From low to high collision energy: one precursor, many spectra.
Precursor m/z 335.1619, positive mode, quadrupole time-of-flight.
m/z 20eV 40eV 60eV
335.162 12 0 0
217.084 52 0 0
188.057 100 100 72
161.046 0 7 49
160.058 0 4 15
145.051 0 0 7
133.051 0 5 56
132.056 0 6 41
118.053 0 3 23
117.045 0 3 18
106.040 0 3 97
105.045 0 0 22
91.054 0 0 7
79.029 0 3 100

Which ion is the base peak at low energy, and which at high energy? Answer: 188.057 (C8H6N5O+) and 79.029 (C4H3N2+), respectively.
- Which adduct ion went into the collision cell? [M+H]+
- Fragmentation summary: 217.084 C9H9N6O+, 188.057 C8H6N5O+, 118.053 C7H6N2+, 117.045 C7H5N2+, 79.029 C4H3N2+
- Which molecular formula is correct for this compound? C18H18N6O
- Identify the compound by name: 3-methyl-2-phenyl-N-[1-(pyrimidin-2-yl)-1H-pyrazol-4-yl]azetidine-1-carboxamide
- SMILES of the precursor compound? CC1CN(C(=O)Nc2cnn(-c3ncccn3)c2)C1c1ccccc1
